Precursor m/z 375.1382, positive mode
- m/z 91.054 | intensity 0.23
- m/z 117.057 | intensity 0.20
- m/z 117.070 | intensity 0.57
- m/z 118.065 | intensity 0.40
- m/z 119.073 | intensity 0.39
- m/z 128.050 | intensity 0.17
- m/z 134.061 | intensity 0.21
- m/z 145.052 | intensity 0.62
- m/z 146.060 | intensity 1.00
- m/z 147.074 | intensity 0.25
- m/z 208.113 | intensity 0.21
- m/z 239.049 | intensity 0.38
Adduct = [M+H]+
Candidate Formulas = C10H24FN6O4PS (+2.1 ppm), C19H22N2O4S (+2.4 ppm), C17H24FO6P (+3.9 ppm); 113 CHNOPSFCl formulas within 10 ppm
Formula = C19H22N2O4S
Diagnostic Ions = 91.054 = benzyl/tropylium
Smiles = c1cc2c(cc1S(=O)(=O)NC)CCN2C(=O)CC(O)Cc1ccccc1
Instrument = Bruker timsTOF Pro 2
Collision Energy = 40 eV
Ccs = 194.0
